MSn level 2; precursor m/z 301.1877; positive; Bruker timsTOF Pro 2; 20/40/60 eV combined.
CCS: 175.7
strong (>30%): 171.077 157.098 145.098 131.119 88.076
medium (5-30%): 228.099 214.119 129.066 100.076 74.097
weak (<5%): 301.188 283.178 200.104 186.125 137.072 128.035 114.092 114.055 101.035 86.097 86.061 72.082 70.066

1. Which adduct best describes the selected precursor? [M+H]+
2. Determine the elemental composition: C13H24N4O4
3. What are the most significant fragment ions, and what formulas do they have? 171.077 C7H11N2O3+; 157.098 C7H13N2O2+; 145.098 C6H13N2O2+; 131.119 C6H15N2O+; 88.076 C4H10NO+
4. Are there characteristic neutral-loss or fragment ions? 100.076 = methylene-morpholinium
5. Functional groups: amide; urea; morpholine
6. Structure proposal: C1CN(C(=O)CNC(=O)NCC(=O)N(CC)CC)CCO1
7. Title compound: N,N-diethyl-2-({[2-(morpholin-4-yl)-2-oxoethyl]carbamoyl}amino)acetamide
